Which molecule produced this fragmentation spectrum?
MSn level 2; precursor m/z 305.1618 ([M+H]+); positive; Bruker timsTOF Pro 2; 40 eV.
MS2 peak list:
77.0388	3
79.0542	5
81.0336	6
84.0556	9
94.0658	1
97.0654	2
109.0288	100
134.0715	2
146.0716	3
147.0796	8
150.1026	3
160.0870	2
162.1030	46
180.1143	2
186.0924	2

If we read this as [M+H]+, the neutral should be 305.1618 - 1.0073 = 304.1545 Da.
Against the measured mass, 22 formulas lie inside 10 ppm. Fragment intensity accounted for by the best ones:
C15H20N4O3 +3.2 ppm, 100%
C9H21N8O2P +6.6 ppm, 98%
C10H18F2N8O -8.7 ppm, 98%
The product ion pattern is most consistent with C15H20N4O3 (mass error +3.2 ppm, RDBE 8).
Interpreting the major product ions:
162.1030 C9H12N3+, loss of C6H9NO3
109.0288 C6H5O2+, loss of C9H16N4O
84.0556 C3H6N3+, loss of C12H15NO3
81.0336 C5H5O+, loss of C10H16N4O2
79.0542 C6H7+, loss of C9H14N4O3
With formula C15H20N4O3, the structure that explains the spectrum is Cc1cc(C(=O)NCC2CC(c3nncn3C)CC2O)co1.
